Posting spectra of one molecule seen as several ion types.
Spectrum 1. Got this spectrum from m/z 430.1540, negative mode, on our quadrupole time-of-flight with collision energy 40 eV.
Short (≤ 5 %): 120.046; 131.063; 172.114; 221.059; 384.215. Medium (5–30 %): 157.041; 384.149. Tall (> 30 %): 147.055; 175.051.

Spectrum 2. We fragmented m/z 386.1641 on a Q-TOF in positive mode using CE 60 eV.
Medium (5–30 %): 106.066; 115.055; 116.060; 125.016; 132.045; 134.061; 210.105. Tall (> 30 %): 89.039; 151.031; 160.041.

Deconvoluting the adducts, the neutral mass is 385.1558 from 430.1540 as [M+HCOO]-; 385.1568 from 386.1641 as [M+H]+.
{"formula": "C21H24ClN3O2", "fragments": "from the [M+HCOO]- precursor, 384.149 C21H23ClN3O2-, 175.051 C9H7N2O2-, 157.041 C9H5N2O-, 147.055 C8H7N2O-", "smiles": "CC1(c2ccc(Cl)cc2)CCN(C(=O)NCc2cccc(C(N)=O)c2)CC1"}
